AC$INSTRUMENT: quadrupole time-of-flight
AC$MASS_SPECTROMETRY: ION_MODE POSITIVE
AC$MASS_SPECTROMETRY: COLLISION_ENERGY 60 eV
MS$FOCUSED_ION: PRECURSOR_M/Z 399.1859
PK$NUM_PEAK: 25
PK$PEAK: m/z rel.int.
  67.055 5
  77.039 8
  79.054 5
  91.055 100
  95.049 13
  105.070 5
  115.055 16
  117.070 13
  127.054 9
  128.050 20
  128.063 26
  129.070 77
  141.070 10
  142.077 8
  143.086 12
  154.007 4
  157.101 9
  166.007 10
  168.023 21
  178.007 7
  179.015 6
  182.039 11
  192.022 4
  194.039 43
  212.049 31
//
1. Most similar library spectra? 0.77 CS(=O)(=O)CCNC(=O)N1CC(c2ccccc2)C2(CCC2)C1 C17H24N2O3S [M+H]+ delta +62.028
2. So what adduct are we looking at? [M+H]+
3. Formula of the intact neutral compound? C21H26N4O2S
4. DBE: 11
5. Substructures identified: urea, benzene ring, pyrrolidine
6. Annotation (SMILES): O=C(Nc1nnc(C2CCOCC2)s1)N1CC(c2ccccc2)C2(CCC2)C1
7. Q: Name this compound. N-[5-(oxan-4-yl)-1,3,4-thiadiazol-2-yl]-8-phenyl-6-azaspiro[3.4]octane-6-carboxamide
